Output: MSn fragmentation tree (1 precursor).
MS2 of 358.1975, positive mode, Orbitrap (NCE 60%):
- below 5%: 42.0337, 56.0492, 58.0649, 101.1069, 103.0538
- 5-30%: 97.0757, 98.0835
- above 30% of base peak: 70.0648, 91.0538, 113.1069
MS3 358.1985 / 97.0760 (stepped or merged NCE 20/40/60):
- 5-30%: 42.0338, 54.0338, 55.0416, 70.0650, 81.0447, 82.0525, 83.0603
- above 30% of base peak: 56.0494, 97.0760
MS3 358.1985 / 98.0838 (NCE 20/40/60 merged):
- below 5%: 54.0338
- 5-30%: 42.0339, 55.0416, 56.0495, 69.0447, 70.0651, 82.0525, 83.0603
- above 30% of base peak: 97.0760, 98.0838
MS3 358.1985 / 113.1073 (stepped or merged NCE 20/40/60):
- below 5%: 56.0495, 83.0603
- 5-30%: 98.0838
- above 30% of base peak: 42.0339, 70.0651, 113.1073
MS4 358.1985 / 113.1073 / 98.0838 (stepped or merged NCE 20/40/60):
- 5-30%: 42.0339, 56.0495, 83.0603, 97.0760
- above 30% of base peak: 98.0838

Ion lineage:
C17H24N7O2+, minus C12H15N5O2 gives C5H9N2+
C17H24N7O2+, minus C12H14N5O2 gives C5H10N2+
C17H24N7O2+, minus C11H11N5O2 gives C6H13N2+, minus CH3 gives C5H10N2+
{"adduct": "[M+H]+", "formula": "C17H23N7O2", "smiles": "CN1CCN(CC(=O)Nc2c(C(N)=O)nnn2Cc2ccccc2)CC1"}
